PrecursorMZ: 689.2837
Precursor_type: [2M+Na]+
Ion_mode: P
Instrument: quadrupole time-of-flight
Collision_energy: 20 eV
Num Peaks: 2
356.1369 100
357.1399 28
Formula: C20H19N3O2
Fragments: 356.1369 C20H19N3NaO2+
